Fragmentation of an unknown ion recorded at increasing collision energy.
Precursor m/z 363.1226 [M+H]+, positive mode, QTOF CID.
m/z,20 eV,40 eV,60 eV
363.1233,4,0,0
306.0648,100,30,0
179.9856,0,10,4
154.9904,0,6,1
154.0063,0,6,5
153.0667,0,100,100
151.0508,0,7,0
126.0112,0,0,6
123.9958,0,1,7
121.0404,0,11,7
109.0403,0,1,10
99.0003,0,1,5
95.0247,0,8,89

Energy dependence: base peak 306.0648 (C14H13ClN3O3+) at low CE -> 153.0667 (C7H9N2O2+) at high CE.
{"fragments": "306.0648 C14H13ClN3O3+; 153.0667 C7H9N2O2+; 121.0404 C6H5N2O+; 95.0247 C4H3N2O+", "formula": "C17H19ClN4O3", "smiles": "COCCn1cc(C(=O)Nc2ccc(Cl)c(C(=O)NC3CC3)c2)cn1"}
